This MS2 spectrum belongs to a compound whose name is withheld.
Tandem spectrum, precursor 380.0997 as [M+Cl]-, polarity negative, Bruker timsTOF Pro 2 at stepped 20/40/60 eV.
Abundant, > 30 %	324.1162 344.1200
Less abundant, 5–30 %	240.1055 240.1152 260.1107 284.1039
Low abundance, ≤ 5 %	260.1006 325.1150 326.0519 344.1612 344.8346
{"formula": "C15H18F3N3O3", "rdbe": "7", "smiles": "O=C(CC(F)(F)F)NCC1CCCN(c2cccc(C(=O)O)n2)C1"}
